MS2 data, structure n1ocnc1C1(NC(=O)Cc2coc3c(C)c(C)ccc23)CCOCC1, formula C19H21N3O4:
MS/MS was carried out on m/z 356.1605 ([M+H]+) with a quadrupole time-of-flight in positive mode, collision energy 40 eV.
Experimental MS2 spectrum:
strong (>30%): 159.081
medium (5-30%): 123.056 153.067 100.076
weak (<5%): 141.066 131.086 187.076 170.094 91.055
CCS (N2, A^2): 179.6
